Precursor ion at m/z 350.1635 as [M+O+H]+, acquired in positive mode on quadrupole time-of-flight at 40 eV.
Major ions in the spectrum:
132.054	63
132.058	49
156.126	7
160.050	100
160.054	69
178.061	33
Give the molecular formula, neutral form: C16H23N5OS. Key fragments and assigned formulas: 160.050 C8H6N3O+; 132.054 C7H6N3+. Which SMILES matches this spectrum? Cc1cnc(C(C)CNC(=O)N2CCC(c3cnn(C)c3)C2)s1.
